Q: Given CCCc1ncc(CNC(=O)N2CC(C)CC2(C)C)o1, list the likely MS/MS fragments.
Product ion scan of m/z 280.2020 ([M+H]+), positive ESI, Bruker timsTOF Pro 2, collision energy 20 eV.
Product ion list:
97.1020	13
98.0976	13
114.1284	3
140.1076	74
167.0822	21
193.1343	8
210.1608	3
280.2032	100
